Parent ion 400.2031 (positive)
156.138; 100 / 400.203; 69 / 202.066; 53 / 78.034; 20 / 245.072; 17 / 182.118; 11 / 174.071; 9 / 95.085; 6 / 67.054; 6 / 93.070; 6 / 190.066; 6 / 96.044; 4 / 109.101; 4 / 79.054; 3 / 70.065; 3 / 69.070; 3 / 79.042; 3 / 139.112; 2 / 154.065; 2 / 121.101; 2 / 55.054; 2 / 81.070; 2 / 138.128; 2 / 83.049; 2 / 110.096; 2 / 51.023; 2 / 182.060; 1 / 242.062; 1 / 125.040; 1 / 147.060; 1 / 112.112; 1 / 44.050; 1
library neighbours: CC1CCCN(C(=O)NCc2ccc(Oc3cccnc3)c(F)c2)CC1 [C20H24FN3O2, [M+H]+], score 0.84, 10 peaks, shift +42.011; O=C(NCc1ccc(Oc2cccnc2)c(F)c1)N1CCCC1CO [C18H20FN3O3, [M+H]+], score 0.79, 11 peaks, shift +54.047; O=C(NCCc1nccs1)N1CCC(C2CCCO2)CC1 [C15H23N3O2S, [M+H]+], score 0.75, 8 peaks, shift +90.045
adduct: [M+H]+
neutral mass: 399.1958
formula: C22H26FN3O3
smiles: O=C(NCc1ccc(Oc2cccnc2)c(F)c1)N1CCC(C2CCOCC2)C1
name: N-{[3-fluoro-4-(pyridin-3-yloxy)phenyl]methyl}-3-(oxan-4-yl)pyrrolidine-1-carboxamide
instrument: Orbitrap ID-X
collision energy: merged NCE 20/45/60
